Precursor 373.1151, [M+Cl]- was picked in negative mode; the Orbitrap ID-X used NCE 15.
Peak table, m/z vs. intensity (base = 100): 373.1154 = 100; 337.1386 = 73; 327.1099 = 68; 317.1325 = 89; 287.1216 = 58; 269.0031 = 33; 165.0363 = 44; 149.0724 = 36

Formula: C17H20F2N2O3
Groups: amide; lactam; benzene ring; aryl fluoride
Smiles: CC(C)N1C(=O)CCC1C(=O)NC1(c2c(F)cccc2F)COC1
